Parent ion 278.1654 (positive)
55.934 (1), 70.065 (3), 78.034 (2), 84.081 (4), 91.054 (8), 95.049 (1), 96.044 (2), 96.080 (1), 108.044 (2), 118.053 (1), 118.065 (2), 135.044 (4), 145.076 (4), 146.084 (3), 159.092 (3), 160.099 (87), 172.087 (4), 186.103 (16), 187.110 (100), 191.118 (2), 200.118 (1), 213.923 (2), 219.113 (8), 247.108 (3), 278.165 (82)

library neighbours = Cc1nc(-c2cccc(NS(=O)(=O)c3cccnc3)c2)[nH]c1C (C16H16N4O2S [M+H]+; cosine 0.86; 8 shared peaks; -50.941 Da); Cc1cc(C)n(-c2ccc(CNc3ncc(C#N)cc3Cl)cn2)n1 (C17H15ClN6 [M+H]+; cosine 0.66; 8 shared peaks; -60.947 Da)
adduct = [M+H]+
formula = C18H19N3
fragments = 187.110 C11H13N3+, 186.103 C11H12N3+, 172.087 C10H10N3+, 91.054 C7H7+
smiles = Cc1nc(-c2cccc(NCc3ccccc3)c2)[nH]c1C
instrument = Orbitrap ID-X
collision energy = merged NCE 20/45/60
